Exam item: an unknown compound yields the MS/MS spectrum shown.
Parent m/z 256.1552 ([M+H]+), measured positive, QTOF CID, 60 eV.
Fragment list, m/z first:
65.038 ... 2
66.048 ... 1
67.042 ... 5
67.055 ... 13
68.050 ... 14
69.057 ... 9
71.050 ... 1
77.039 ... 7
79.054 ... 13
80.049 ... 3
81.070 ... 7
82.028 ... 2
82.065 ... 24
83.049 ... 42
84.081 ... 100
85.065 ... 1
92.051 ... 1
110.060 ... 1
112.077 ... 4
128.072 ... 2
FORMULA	C13H21NO4
RDBE	4
SMILES	CC1(C(=O)O)CCN(C(=O)CC2CCOCC2)C1
